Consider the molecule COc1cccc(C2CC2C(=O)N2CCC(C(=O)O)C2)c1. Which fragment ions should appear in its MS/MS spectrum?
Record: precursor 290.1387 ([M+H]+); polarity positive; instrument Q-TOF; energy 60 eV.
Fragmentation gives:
peakList:
  - [91.0543, 37, "C7H7+"]
  - [103.0545, 17, "C8H7+"]
  - [104.0619, 17, "C8H8+"]
  - [115.0547, 74, "C9H7+"]
  - [127.0545, 19, "C10H7+"]
  - [131.0495, 100, "C9H7O+"]
  - [144.0576, 24, "C10H8O+"]
  - [160.0523, 40, "C10H8O2+"]
